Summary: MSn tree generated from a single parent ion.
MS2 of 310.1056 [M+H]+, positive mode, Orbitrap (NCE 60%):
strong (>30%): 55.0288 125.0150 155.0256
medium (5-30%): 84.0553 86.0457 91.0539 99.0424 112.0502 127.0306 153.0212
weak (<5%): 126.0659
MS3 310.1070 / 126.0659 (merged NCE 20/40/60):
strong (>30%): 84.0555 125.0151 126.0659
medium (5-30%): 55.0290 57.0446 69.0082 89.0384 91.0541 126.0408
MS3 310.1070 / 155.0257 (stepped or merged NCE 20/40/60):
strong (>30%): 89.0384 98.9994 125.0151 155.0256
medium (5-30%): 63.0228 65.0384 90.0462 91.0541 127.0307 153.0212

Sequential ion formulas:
C13H17ClN5O2+, minus C5H9N5O gives C8H8ClO+
1. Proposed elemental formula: C13H16ClN5O2
2. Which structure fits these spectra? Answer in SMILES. CCCn1nnnc1NC(=O)COc1ccc(Cl)cc1C
3. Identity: 2-(4-Chloro-2-methyl-phenoxy)-N-(1-propyl-1H-tetrazol-5-yl)-acetamide
